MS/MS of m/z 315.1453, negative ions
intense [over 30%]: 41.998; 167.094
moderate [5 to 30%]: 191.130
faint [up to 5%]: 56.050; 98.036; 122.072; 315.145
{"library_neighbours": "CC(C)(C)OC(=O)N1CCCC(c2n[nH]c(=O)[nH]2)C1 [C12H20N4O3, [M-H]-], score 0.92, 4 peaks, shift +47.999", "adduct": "[M-H]-", "candidate_formulas": "C13H24ClF3N2O (-1.1 ppm), C9H17FN10O2 (+1.8 ppm), C16H20N4O3 (-3.0 ppm); 19 CHNOPSFCl formulas within 5 ppm", "formula": "C16H20N4O3", "fragments": "167.094 C7H11N4O-, 98.036 C3H4N3O-, 41.998 CNO-", "diagnostic_ions": "41.998 = cyanate", "smiles": "Cc1ccc(CC(=O)N2CCCC(c3n[nH]c(=O)[nH]3)C2)cc1O", "instrument": "Orbitrap ID-X, MSn scans merged into one pseudo-MS2", "collision_energy": "merged NCE 20/30/40/60"}
